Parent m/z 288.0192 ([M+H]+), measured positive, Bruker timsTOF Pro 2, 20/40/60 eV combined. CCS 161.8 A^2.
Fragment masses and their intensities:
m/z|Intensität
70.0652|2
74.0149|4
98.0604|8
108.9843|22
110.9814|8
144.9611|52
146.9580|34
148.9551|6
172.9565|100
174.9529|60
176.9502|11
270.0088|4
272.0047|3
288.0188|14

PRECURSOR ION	C12H12Cl2NO3+
FRAGMENTS	172.9565 C7H3Cl2O+; 144.9611 C6H3Cl2+; 108.9843 C6H2Cl+; 98.0604 C5H8NO+; 74.0149 C6H2+
FORMULA	C12H11Cl2NO3
GROUPS	carboxylic acid; amide; benzene ring; pyrrolidine; aryl chloride
SMILES	O=C(O)C1CCN(C(=O)c2ccc(Cl)c(Cl)c2)C1
